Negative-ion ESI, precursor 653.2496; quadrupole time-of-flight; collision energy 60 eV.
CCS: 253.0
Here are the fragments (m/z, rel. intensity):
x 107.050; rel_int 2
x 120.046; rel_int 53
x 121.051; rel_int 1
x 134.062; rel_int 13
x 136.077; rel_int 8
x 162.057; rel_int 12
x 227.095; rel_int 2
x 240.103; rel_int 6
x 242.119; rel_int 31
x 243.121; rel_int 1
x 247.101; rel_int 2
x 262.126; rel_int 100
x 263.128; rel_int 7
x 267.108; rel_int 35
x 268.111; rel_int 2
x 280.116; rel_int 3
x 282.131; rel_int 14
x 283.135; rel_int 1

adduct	[2M-H]-
formula	C16H19F2NO4
fragments	282.131 C15H18F2NO2-; 242.119 C15H16NO2-; 120.046 C7H6NO-
smiles	COc1ccc(C(NC(=O)C2CCC(F)(F)CC2)C(=O)O)cc1
name	2-[(4,4-difluorocyclohexyl)formamido]-2-(4-methoxyphenyl)acetic acid
